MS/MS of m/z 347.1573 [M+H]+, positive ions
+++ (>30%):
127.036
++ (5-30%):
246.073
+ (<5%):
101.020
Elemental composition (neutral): C19H20F2N2O2. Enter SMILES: O=C(c1ccc(NCc2cc(F)ccc2F)cc1)N1CCC(O)CC1. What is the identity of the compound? 1-(4-{[(2,5-difluorophenyl)methyl]amino}benzoyl)piperidin-4-ol. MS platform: Bruker timsTOF Pro 2. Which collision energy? 60 eV. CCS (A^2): 187.5.
